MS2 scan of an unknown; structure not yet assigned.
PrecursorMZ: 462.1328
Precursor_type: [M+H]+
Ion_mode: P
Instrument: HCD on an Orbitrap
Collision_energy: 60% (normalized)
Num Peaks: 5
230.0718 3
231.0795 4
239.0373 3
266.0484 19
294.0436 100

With [M+H]+ as the ion type, we get M = 462.1328 - 1.0073 = 461.1255.
5 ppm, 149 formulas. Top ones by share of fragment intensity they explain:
C24H20ClN5O3 +0.1 ppm, 100%
C21H23N3O7S -0.3 ppm, 100%
C23H20N5O4P +0.5 ppm, 100%
C19H17F2N7O5 -0.9 ppm, 100%
Fragments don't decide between C24H20ClN5O3 and C21H23N3O7S here. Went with C24H20ClN5O3 (+0.1 ppm, RDBE 17).
Explained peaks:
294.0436 C16H9ClN3O+, loss of C8H12N2O2
266.0484 C15H9ClN3+, loss of C9H12N2O3
230.0718 C15H8N3+, loss of C9H13ClN2O3
Fragment-to-structure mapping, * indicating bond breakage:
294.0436 *C(=O)c1cc(-c2cncc(Cl)c2)cnc1-c1ccccn1
266.0484 *c1cc(-c2cncc(Cl)c2)cnc1-c1ccccn1
230.0718 *c1cncc(-c2cnc(-c3ccccn3)c(*)c2)c1
Structure: COc1ccc(CNC(=O)c2cc(-c3cncc(Cl)c3)cnc2-c2ccccn2)nc1OC (C24H20ClN5O3).
